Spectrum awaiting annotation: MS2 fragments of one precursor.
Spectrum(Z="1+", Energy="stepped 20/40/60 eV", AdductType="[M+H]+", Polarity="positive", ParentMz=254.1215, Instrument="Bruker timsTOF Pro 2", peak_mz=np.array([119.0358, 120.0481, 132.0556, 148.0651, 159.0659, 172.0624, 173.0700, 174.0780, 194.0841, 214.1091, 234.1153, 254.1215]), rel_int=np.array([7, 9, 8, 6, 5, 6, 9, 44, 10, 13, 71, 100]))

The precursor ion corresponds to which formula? C11H14F2N5+. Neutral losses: FH (hydrogen fluoride) to 234.1153. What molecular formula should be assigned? C11H13F2N5. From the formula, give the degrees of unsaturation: 7. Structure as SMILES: CC(F)(F)CNc1ncnc2c1ncn2C1CC1.
